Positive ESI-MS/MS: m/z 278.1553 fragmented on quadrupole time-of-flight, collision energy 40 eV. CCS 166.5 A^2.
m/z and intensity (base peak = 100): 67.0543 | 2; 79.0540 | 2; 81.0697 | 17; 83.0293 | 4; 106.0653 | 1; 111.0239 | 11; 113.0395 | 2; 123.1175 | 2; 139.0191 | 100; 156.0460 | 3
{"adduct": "[M+H]+", "neutral_mass": "277.1478", "precursor_ion": "C16H21FNO2+", "fragments": "156.0460 C7H7FNO2+; 139.0191 C7H4FO2+; 111.0239 C6H4FO+; 83.0293 C5H4F+; 81.0697 C6H9+", "formula": "C16H20FNO2", "groups": "amide, phenol, benzene ring, aryl fluoride", "smiles": "O=C(NC1CC1C1CCCCC1)c1ccc(O)c(F)c1"}
